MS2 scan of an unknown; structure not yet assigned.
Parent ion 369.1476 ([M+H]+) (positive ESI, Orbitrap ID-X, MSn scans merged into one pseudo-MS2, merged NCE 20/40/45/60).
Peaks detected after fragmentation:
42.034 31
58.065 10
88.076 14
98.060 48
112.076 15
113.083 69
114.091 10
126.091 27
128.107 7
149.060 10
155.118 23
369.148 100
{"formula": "C17H24N2O5S", "smiles": "Cc1cc(S(=O)(=O)N2CCC3OCCN(C)C3C2)cc(C(=O)O)c1C"}
